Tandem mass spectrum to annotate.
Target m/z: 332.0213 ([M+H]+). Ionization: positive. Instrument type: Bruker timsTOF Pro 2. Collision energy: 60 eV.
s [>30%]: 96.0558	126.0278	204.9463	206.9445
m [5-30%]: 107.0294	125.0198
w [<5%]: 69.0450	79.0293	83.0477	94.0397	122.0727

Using [M+H]+, the arithmetic 332.0213 - 1.0073 gives 331.0140 Da for M.
Allowing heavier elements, C12H12BrF2N3O fits at +2.5 ppm (RDBE 7).
Fragment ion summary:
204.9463 C7H4BrF2+, loss of C5H9N3O
126.0278 C7H4F2+, loss of C5H9BrN3O
125.0198 C7H3F2+, loss of C5H10BrN3O
107.0294 C7H4F+, loss of C5H9BrFN3O
96.0558 C4H6N3+, loss of C8H7BrF2O
Here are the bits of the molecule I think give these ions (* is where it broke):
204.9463 *Cc1c(F)cc(Br)cc1F
126.0278 *Cc1c(F)cc(*)cc1F
125.0198 *Cc1c(F)cc(*)cc1F
Formula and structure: C12H12BrF2N3O; OCCn1ccc(NCc2c(F)cc(Br)cc2F)n1
